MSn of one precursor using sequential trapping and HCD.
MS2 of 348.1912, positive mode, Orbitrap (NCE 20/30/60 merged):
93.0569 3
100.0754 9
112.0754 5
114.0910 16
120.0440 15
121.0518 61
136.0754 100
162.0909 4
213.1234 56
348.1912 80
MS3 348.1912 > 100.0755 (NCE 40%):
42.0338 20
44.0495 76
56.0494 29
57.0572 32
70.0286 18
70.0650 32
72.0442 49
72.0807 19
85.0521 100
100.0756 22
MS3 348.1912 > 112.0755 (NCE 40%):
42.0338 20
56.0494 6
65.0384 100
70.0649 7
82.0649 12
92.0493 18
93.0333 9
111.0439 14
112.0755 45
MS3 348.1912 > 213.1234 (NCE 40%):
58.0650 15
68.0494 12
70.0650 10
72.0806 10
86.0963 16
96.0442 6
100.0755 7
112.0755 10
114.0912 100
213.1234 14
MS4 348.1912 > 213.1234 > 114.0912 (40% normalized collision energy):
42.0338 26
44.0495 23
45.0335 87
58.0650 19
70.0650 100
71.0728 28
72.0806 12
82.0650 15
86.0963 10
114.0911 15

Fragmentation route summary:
C18H26N3O4+ -(C13H16N2O3)-> C5H10NO+
C18H26N3O4+ -(C12H16N2O3)-> C6H10NO+
C18H26N3O4+ -(C8H9NO)-> C10H17N2O3+ -(C4H5NO2)-> C6H12NO+
{"adduct": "[M+H]+", "formula": "C18H25N3O4", "smiles": "COc1ccccc1N1CC(C(=O)NCC2CN(C)CCO2)CC1=O"}
